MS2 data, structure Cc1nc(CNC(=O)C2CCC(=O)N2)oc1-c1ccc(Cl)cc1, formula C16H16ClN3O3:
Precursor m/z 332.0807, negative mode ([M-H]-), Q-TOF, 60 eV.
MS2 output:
82.029 5 C4H4NO-
109.041 8 C5H5N2O-
111.001 12 C6H4Cl-
135.996 100
192.020 2
204.021 2
Collision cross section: 184.3
